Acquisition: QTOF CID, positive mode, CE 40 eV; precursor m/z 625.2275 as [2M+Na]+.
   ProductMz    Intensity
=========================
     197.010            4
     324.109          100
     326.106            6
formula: C13H20ClN3O3
